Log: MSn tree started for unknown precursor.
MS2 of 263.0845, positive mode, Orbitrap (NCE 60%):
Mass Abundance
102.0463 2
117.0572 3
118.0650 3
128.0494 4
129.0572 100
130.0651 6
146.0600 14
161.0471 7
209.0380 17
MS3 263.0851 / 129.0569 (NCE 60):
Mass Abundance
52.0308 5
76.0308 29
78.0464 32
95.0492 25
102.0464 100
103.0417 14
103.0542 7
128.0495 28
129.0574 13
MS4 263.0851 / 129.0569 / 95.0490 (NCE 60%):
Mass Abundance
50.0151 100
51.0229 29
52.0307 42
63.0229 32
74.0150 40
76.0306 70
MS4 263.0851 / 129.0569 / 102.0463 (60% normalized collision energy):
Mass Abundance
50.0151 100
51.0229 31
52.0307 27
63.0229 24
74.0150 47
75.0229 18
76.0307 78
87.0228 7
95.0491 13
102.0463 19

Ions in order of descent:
C13H15N2O2S+, minus C4H8NO2S gives C9H7N+, minus CHN gives C8H6+
Identify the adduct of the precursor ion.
[M+H]+
Top-ranked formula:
C13H14N2O2S
Top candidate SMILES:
O=S(=O)(NCC1CC1)c1ccc2ncccc2c1
